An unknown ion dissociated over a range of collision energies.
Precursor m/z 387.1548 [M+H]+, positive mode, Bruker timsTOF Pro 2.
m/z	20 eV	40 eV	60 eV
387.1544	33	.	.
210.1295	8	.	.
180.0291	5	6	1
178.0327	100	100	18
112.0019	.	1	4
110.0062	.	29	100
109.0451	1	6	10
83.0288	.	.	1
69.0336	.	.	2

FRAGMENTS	178.0327 C9H8NOS+
FORMULA	C21H23FN2O2S
SMILES	c1(CN(Cc2ccc(F)cc2)C2CCOCC2)nc(-c2cccs2)oc1C
